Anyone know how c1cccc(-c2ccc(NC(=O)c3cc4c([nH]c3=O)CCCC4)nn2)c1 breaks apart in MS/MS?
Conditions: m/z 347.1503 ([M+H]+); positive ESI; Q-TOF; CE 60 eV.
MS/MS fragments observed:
STRONG: 172.087,176.071
MEDIUM: 77.039,91.055,93.070,103.055,106.029,120.044,120.082,130.066,148.076,155.061
